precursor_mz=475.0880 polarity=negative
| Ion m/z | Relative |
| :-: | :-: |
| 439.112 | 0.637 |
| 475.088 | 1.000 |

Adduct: [M+Cl]-
Neutral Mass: 440.1188
Formula: C18H24N4O5S2
Smiles: CCn1cc(C(=O)Nc2cc(OC)cc(OC)c2)c(S(=O)(=O)N2CCSCC2)n1
Name: N-(3,5-DIMETHOXYPHENYL)-1-ETHYL-3-(THIOMORPHOLINE-4-SULFONYL)-1H-PYRAZOLE-4-CARBOXAMIDE
Instrument: Orbitrap ID-X
Collision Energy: NCE 15
